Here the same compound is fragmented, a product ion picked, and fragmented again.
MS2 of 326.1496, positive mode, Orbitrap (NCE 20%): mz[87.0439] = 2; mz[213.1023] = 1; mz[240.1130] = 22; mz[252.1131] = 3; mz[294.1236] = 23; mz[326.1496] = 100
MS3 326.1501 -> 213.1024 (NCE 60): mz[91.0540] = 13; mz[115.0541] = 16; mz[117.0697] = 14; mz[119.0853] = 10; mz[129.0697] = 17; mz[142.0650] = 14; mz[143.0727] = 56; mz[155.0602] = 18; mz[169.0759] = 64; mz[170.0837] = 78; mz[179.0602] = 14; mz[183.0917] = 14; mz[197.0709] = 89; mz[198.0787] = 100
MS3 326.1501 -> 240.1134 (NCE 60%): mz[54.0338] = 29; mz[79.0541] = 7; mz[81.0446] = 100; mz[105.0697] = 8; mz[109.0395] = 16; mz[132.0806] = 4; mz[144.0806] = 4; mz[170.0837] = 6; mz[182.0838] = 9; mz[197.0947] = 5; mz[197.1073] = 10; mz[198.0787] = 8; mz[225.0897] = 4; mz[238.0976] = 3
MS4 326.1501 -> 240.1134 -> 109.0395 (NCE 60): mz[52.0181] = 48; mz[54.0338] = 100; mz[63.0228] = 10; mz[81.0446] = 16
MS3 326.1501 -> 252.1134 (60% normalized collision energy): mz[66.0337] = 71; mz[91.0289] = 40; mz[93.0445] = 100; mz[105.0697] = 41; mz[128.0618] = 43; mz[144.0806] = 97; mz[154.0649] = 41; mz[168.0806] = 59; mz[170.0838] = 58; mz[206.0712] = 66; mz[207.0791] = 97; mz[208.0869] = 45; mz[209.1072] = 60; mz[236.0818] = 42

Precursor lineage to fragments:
C18H20N3O3+ -(C4H6O2)-> C14H14N3O+
C18H20N3O3+ -(C3H6O2)-> C15H14N3O+
Question: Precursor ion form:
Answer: [M+H]+
Question: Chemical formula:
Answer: C18H19N3O3
Question: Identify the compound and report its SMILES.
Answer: COC(=O)CCn1ccn2nc(-c3ccc(C)c(C)c3)cc2c1=O
